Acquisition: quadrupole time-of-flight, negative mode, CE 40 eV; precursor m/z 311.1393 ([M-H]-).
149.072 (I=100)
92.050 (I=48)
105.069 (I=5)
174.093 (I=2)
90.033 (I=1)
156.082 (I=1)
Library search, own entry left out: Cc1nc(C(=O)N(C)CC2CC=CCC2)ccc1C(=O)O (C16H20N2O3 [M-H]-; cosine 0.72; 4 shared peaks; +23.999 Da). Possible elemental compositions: C13H21ClN6O (+0.1 ppm), C18H20N2O3 (-2.6 ppm), C14H24N4S2 (+7.5 ppm), C16H25O4P (-7.9 ppm); 35 CHNOPSFCl formulas within 10 ppm. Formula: C18H20N2O3. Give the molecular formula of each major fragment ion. 149.072 C8H9N2O-, 105.069 C8H9-, 92.050 C6H6N-. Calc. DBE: 10. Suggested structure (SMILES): Cc1ccc(C)c(CN(C)C(=O)c2ccc(C(=O)O)c(C)n2)c1.
